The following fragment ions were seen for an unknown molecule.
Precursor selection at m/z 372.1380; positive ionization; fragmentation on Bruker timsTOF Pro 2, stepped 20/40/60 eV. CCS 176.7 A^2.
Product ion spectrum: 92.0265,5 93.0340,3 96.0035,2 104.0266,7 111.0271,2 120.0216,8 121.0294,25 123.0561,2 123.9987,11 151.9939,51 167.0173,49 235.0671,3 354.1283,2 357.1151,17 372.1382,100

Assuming [M+H]+, what neutral mass results? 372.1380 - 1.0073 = 371.1307 Da.
Formula: C19H21N3O3S, +1.0 ppm, RDBE 11 (one of 92 candidates at 10 ppm).
Explained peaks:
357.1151 C18H19N3O3S+, loss of a methyl radical (CH3)
235.0671 C12H13NO2S+, loss of C7H9N2O
167.0173 C8H7O2S+, loss of C11H15N3O
Substructures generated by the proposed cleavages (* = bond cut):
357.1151 *S(=O)c1ccc(C(=O)N2CCC(NC(=O)c3ccncc3)CC2)cc1
235.0671 *C1CCN(C(=O)c2ccc(S(*)=O)cc2)CC1
167.0173 *C(=O)c1ccc(S(C)=O)cc1
Match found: C19H21N3O3S / CS(=O)c1ccc(C(=O)N2CCC(NC(=O)c3ccncc3)CC2)cc1
